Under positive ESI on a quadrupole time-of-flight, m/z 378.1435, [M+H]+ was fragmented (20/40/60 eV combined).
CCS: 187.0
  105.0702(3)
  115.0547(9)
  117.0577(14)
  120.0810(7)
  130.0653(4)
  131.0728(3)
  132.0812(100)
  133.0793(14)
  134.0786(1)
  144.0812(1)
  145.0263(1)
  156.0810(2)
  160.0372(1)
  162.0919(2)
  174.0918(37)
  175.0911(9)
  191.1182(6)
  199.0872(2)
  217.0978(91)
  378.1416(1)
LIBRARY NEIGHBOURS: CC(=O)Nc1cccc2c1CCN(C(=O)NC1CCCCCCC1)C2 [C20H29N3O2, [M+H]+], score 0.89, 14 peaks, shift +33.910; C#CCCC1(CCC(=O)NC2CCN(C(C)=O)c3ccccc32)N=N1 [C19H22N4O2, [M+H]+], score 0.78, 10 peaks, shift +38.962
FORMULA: C19H18F3N3O2
FRAGMENTS: 217.0978 C12H13N2O2+; 174.0918 C11H12NO+; 132.0812 C9H10N+; 117.0577 C8H7N+; 115.0547 C9H7+
RDBE: 11
SMILES: CC(=O)Nc1cccc2c1CCN(C(=O)Nc1ccc(C(F)(F)F)cc1)C2
